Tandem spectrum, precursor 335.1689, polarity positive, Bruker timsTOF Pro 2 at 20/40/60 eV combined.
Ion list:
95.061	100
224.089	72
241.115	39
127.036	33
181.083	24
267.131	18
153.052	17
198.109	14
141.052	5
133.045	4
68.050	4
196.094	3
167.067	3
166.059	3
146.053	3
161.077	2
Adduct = [M+H]+
Formula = C17H20F2N4O
Smiles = CC(NC(=O)N1CCC(c2ccc(F)c(F)c2)CC1)c1cn[nH]c1
